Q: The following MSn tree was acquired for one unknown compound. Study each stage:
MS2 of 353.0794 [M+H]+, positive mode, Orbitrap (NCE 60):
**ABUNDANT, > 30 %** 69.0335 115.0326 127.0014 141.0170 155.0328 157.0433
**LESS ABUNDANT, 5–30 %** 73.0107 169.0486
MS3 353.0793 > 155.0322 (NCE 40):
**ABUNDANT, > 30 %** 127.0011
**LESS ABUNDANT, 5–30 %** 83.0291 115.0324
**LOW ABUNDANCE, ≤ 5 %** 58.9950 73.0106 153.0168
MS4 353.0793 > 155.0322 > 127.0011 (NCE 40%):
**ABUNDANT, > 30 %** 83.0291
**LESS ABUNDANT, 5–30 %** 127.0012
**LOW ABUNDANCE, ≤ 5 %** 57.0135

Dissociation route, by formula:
C16H18FN2O2S2+ -(C8H10N2O2S)-> C8H8FS+ -(C2H4)-> C6H4FS+
Question: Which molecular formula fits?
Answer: C16H17FN2O2S2
Question: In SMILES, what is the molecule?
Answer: CC(=O)c1sc(NC(=O)CCCSc2ccc(F)cc2)nc1C
